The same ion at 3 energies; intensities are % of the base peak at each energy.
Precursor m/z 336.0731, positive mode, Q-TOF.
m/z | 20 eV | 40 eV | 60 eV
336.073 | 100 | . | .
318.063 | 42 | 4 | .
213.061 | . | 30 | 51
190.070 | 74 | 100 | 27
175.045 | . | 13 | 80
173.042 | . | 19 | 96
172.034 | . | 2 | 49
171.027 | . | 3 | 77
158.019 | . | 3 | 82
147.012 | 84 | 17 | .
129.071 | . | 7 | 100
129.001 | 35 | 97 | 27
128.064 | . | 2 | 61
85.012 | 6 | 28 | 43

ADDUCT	[M+H]+
FORMULA	C16H17NO3S2
SMILES	Cc1ccsc1-c1cccc(NC(=O)C2CCS(=O)(=O)C2)c1
